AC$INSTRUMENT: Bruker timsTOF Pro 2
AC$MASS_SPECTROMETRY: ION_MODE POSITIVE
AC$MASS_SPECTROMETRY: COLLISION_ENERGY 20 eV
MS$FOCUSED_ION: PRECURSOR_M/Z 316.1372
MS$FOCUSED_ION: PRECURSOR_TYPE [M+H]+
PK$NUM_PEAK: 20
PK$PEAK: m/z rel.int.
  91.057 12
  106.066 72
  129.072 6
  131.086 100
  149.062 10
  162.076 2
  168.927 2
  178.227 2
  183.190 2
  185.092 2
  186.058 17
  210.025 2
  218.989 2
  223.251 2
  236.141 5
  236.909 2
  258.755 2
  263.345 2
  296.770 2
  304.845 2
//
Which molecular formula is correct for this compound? C18H21NO2S. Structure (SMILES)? CS(=O)(=O)Cc1ccccc1NCC1CC1c1ccccc1. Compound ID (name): 2-(methanesulfonylmethyl)-N-[(2-phenylcyclopropyl)methyl]aniline.
